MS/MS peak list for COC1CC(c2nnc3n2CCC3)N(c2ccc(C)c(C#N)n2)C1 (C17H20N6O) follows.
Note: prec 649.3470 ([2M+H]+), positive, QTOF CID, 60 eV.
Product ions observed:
216.114;100 <C12H14N3O+>|184.088;39 <C11H10N3+>|325.177;27 <C17H21N6O+>|110.072;13 <C5H8N3+>
CCS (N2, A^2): 245.2
